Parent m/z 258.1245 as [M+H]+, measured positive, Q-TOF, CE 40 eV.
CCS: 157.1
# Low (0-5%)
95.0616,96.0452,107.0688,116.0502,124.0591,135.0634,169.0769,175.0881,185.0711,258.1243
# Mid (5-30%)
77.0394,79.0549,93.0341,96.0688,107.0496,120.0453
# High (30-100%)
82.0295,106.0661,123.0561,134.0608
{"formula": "C14H15N3O2", "diagnostic_ions": "77.0394 = phenyl", "smiles": "c1ccc2c(c1)N(C(=O)c1cnn(C)c1C)CCO2"}
